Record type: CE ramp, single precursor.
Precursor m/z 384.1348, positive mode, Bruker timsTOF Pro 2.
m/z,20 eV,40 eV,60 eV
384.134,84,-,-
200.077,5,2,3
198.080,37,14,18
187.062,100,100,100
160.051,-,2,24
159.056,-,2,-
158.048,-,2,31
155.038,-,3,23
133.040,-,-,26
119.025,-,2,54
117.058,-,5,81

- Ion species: [M+H]+
- Fragment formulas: 198.080 C9H13ClN3+, 187.062 C9H7N4O+, 160.051 C8H6N3O+, 155.038 C7H8ClN2+, 133.040 C7H5N2O+, 119.025 C6H3N2O+, 117.058 C8H7N+
- Which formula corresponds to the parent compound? C18H18ClN7O
- In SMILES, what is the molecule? O=C(Nc1ccc(-n2cccn2)nc1)N1CCN(c2ccncc2Cl)CC1
